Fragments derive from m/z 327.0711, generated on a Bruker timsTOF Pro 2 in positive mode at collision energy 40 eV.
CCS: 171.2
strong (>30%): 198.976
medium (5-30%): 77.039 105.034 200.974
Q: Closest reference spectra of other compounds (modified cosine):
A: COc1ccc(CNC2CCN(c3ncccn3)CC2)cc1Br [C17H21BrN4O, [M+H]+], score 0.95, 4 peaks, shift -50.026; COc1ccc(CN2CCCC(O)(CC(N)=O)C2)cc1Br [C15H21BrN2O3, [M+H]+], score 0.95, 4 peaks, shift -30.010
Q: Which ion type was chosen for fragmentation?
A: [M+H]+
Q: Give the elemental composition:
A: C14H19BrN2O2
Q: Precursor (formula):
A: C14H20BrN2O2+
Q: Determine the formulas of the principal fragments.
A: 198.976 C8H8BrO+; 105.034 C7H5O+; 77.039 C6H5+
Q: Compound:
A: (3S,4S)-1-[(3-bromo-4-methoxyphenyl)methyl]-4-methylpyrrolidine-3-carboxamide
Q: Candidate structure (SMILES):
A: c1(Br)cc(CN2CC(C)C(C(N)=O)C2)ccc1OC
